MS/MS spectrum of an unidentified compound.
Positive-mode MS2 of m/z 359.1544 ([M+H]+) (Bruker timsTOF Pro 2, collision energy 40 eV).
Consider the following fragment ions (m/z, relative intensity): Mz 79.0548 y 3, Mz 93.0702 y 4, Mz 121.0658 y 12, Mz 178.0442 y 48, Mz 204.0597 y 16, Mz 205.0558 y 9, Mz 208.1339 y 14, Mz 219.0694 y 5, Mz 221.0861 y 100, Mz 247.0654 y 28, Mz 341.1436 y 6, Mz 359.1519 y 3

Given [M+H]+, one obtains M = 359.1544 - 1.0073 = 358.1471 Da.
77 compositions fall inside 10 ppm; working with C18H22N4O2S (+2.2 ppm; RDBE 10).
The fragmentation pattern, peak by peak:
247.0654 C11H11N4OS+, loss of C7H12O
221.0861 C10H13N4S+, loss of C8H10O2
208.1339 C12H18NO2+, loss of C6H5N3S
205.0558 C9H9N4S+, loss of C9H14O2
204.0597 C10H10N3S+, loss of C8H13NO2
178.0442 C8H8N3S+, loss of C10H15NO2
121.0658 C8H9O+, loss of C10H14N4OS
Likely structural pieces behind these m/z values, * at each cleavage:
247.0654 *C(=O)N1CCN(c2ncnc3sccc23)CC1
221.0861 *N1CCN(c2ncnc3sccc23)CC1
208.1339 *CCN(CC*)C(=O)CC1CC2CCC1O2
204.0597 *CCN(CC*)c1ncnc2sccc12
The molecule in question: 2-{7-oxabicyclo[2.2.1]heptan-2-yl}-1-(4-{thieno[2,3-d]pyrimidin-4-yl}piperazin-1-yl)ethan-1-one (C18H22N4O2S), SMILES O=C(CC1CC2CCC1O2)N1CCN(c2ncnc3sccc23)CC1.
